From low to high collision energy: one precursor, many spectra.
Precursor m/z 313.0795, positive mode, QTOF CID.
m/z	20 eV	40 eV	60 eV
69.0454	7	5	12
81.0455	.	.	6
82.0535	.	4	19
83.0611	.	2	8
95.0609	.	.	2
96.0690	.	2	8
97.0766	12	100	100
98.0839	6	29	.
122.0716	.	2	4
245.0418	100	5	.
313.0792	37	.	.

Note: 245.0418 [C9H13N2O2S2+] is the top peak at low CE, replaced by 97.0766 [C5H9N2+] once the energy is high.
Adduct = [M+H]+
Formula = C12H16N4O2S2
Smiles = CN1CCN(S(=O)(=O)c2cccs2)CC1c1ncc[nH]1
